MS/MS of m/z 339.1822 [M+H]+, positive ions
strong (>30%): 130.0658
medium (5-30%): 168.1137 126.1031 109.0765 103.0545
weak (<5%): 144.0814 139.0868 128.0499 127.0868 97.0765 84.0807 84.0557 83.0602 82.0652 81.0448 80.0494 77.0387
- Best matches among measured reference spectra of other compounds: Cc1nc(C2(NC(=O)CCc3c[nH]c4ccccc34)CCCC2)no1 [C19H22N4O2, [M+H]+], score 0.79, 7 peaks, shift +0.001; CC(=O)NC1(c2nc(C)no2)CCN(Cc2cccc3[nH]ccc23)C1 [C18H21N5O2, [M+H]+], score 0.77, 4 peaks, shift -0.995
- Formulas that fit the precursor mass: C11H24ClFN8O (+1.1 ppm), C19H22N4O2 (+1.9 ppm), C13H24F2N4O4 (-4.8 ppm), C16H28F2O3S (+6.5 ppm), C12H27FN6S2 (+7.9 ppm); 39 CHNOPSFCl formulas within 10 ppm
- Formula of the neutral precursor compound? C19H22N4O2
- Assigned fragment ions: 168.1137 C8H14N3O+; 130.0658 C9H8N+; 126.1031 C6H12N3+; 109.0765 C6H9N2+; 77.0387 C6H5+
- Top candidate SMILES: n1c(C2CCCN(C(=O)CCc3c[nH]c4ccccc34)C2)noc1C
- Which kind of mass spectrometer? Bruker timsTOF Pro 2
- Energy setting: 60 eV
- CCS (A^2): 180.1
